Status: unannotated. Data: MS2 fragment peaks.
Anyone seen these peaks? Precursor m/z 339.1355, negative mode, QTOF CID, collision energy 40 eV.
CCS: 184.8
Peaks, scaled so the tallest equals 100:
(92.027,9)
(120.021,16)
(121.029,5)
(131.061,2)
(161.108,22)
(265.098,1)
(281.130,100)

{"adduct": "[M-H]-", "formula": "C19H20N2O4", "smiles": "c1cccc2c1N(C)CCCN2C(=O)c1ccc(OCC(=O)O)cc1"}
